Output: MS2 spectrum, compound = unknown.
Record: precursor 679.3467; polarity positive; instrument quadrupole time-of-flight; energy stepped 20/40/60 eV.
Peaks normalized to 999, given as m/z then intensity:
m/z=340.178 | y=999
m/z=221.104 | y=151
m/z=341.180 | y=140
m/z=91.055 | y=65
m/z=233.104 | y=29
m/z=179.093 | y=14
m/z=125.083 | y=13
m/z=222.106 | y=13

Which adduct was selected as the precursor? [2M+H]+. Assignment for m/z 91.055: C7H7+. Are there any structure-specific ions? 91.055 = benzyl/tropylium. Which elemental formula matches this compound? C18H21N5O2. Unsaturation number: 11. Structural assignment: O=C(Nc1nncn1C1CC1)C1CCC(=O)N(Cc2ccccc2)C1.
